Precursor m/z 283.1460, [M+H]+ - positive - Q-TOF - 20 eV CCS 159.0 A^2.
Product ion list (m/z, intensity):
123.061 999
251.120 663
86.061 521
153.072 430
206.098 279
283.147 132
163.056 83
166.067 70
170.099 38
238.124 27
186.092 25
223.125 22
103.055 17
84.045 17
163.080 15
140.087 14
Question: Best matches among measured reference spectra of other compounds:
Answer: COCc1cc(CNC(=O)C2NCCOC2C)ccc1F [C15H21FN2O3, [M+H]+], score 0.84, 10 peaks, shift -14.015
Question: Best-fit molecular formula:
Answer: C14H19FN2O3
Question: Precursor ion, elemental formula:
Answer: C14H20FN2O3+
Question: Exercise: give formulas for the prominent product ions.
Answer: 251.120 C13H16FN2O2+, 206.098 C12H13FNO+, 153.072 C9H10FO+, 123.061 C8H8F+, 86.061 C4H8NO+
Question: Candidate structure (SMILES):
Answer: COCc1cc(CNC(=O)C2COCCN2)ccc1F
